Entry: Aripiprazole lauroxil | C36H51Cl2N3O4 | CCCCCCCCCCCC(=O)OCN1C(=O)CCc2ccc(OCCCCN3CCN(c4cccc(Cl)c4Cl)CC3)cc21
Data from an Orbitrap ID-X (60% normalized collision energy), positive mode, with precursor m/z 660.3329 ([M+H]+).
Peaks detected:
<mz_array>82.0649 98.0962 110.0962 171.9717 178.0864 190.0865 193.0529 200.0032 212.9985 228.0221 254.0381 283.0773</mz_array>
<intensity_array>5 8 18 18 22 21 9 12 7 100 5 5</intensity_array>
<assignment>"C5H8N+" "C6H12N+" "C7H12N+" "C7H4Cl2N+" "C10H12NO2+" "C11H12NO2+" "C10H10ClN2+" "C9H8Cl2N+" "C9H7Cl2N2+" "" "" "C14H17Cl2N2+"</assignment>
